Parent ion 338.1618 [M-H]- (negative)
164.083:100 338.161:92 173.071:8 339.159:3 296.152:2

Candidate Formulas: C13H22ClN9 (+1.2 ppm), C18H21N5O2 (-1.3 ppm), C10H23ClFN9O (-2.2 ppm), C10H26ClN9S (-8.7 ppm); 31 CHNOPSFCl formulas within 10 ppm
Formula: C18H21N5O2
Fragments: 173.071 C10H9N2O-, 164.083 C8H10N3O-
Smiles: CN(C)C(=O)c1ccc(NC2CC(=O)N(C)C2c2cccnc2)nc1
Instrument: Bruker timsTOF Pro 2
Collision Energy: 20 eV
Ccs: 187.8
